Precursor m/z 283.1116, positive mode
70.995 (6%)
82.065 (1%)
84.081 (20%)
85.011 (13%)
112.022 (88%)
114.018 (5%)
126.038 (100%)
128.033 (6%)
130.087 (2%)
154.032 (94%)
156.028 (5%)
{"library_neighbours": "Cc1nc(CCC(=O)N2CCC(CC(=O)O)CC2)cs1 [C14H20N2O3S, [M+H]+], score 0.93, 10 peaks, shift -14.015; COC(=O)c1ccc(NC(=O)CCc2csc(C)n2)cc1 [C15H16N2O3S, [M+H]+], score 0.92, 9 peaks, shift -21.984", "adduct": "[M+H]+", "formula": "C13H18N2O3S", "fragments": "154.032 C7H8NOS+; 128.033 C5H6NO3+; 126.038 C6H8NS+; 112.022 C5H6NS+; 84.081 C5H10N+", "rdbe": "6", "groups": "carboxylic acid, amide, pyrrolidine, thiazole", "smiles": "Cc1nc(CCC(=O)N2CCCC2(C)C(=O)O)cs1", "instrument": "Bruker timsTOF Pro 2", "collision_energy": "40 eV", "ccs": "160.9"}
